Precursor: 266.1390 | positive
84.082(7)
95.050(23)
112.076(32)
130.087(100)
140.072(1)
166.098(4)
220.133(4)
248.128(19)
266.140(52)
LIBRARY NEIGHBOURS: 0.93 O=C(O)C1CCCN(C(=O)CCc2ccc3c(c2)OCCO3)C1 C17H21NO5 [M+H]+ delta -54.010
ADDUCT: [M+H]+
CANDIDATE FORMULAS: C14H19NO4 (+1.2 ppm), C12H21F2NOS (+2.0 ppm), C9H20ClN5O2 (+4.4 ppm), C15H20FNS (+6.3 ppm), C7H16FN7O3 (+7.0 ppm); 12 CHNOPSFCl formulas within 10 ppm
FORMULA: C14H19NO4
FRAGMENTS: 248.128 C14H18NO3+; 220.133 C13H18NO2+; 130.087 C6H12NO2+; 112.076 C6H10NO+; 95.050 C6H7O+; 84.082 C5H10N+
DIAGNOSTIC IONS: 84.082 = tetrahydropyridinium (piperidine type)
RDBE: 6
SMILES: Cc1ccc(CCC(=O)N2CCCC(C(=O)O)C2)o1
INSTRUMENT: Bruker timsTOF Pro 2
COLLISION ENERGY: 20 eV
CCS: 157.9
